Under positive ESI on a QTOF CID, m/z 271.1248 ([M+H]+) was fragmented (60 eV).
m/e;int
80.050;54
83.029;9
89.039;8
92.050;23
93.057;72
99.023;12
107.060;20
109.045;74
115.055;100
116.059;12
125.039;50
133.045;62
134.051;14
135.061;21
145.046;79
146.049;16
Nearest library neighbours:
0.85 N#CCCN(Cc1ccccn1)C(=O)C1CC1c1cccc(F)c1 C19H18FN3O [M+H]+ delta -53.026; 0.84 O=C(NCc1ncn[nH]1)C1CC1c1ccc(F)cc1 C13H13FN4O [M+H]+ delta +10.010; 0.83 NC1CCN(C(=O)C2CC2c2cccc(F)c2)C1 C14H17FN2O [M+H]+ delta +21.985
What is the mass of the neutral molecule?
270.1168
Formulas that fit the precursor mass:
C18H19Cl (0.0 ppm), C16H15FN2O (+2.5 ppm), C6H13F3N8O (+4.0 ppm), C19H14N2 (+6.8 ppm), C11H18N4O2S (+9.2 ppm); 24 CHNOPSFCl formulas within 10 ppm
Molecular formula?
C16H15FN2O
State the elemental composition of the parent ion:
C16H16FN2O+
Which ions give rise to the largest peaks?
145.046 C10H6F+; 133.045 C9H6F+; 115.055 C9H7+; 109.045 C7H6F+; 93.057 C6H7N+
List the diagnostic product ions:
109.045 = fluorobenzyl
Name:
2-(2-fluorophenyl)-N-[(pyridin-4-yl)methyl]cyclopropane-1-carboxamide
Which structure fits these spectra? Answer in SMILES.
O=C(NCc1ccncc1)C1CC1c1ccccc1F
